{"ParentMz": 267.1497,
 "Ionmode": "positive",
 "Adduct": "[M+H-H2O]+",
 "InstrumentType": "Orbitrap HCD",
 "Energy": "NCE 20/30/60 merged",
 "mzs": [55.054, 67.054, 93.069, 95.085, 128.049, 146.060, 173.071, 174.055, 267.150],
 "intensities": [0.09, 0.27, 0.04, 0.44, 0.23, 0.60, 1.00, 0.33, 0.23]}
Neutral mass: 284.1525. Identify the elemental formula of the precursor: C17H19N2O+. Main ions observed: 173.071 C10H9N2O+, 95.085 C7H11+, 67.054 C5H7+. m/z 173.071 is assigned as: C10H9N2O+. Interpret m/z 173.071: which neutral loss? C7H10. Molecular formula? C17H20N2O2. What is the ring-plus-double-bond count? 9. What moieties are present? amide; alcohol; benzene ring; pyridine. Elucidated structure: O=C(NCC1(O)CCCCC1)c1ccc2ccccc2n1.
